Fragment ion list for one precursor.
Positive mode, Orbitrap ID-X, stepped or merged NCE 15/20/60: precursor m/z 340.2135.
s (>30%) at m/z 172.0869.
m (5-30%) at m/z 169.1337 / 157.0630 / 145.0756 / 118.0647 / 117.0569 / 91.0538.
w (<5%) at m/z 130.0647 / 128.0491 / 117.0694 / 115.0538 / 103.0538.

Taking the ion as [M+H]+, the neutral mass is 340.2135 - 1.0073 = 339.2062 Da.
Of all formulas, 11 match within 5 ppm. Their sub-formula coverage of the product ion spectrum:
C19H25N5O +0.9 ppm, 42%
C16H26FN5O2 -2.4 ppm, 38%
C17H30N3O2P -4.0 ppm, 38%
Chosen: C19H25N5O. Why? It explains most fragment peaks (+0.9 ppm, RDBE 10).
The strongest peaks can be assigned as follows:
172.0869 C10H10N3+, loss of C9H16N2O
169.1337 C9H17N2O+, loss of C10H9N3
118.0647 C8H8N+, loss of C11H18N4O
117.0569 C8H7N+, loss of C11H19N4O
91.0538 C7H7+, loss of C12H19N5O; benzyl/tropylium
Fragment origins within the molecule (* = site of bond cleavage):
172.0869 *C(C)c1ccc(-n2cncn2)cc1
169.1337 *NCCCC1(C#N)CCOCC1
118.0647 *NC(C)c1ccc(*)cc1
117.0569 *NC(C)c1ccc(*)cc1
The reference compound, CC(NCCCC1(C#N)CCOCC1)c1ccc(-n2cncn2)cc1, has the formula C19H25N5O.
